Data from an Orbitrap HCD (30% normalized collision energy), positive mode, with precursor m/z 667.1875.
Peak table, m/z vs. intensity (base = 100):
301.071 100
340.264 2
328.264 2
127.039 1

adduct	[M+H]+
formula	C30H34O17
fragments	301.071 C16H13O6+
class	Flavonoid glycosides
name	7-[2-O-(6-O-Acetyl-beta-D-allopyranosyl)-beta-D-glucopyranosyloxy]-5,8-dihydroxy-4'-methoxyflavone
smiles	COc1ccc(-c2cc(=O)c3c(O)cc(OC4OC(CO)C(O)C(O)C4OC4OC(COC(C)=O)C(O)C(O)C4O)c(O)c3o2)cc1
reported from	Stachys recta, Stachys palaestina, among others
